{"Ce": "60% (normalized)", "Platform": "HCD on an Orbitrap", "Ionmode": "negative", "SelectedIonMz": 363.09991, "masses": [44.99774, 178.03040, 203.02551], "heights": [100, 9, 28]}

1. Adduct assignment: [M+HCOO]-
2. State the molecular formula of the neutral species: C16H15FN2O4
3. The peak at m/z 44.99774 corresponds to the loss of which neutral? C16H15FN2O4
4. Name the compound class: Quinoline carboxylic acids
5. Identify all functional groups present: carboxylic acid; primary amine; benzene ring; pyridine; aryl fluoride
6. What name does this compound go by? Pazufloxacin
7. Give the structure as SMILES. CC1COc2c(C3(N)CC3)c(F)cc3c(=O)c(C(=O)O)cn1c23
